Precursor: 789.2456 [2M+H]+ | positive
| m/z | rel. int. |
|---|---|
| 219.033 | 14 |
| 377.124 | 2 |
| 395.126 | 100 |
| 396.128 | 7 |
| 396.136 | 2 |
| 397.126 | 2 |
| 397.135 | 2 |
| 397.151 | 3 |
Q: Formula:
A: C21H19ClN4O2
Q: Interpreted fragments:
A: 219.033 C11H8ClN2O+
Q: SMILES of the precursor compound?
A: c1cc(NC(=O)c2cc(C)n(-c3cccc(Cl)c3)n2)cc2c1CCN(C)C2=O
Q: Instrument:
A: Bruker timsTOF Pro 2
Q: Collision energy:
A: 40 eV
Q: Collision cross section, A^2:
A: 287.6
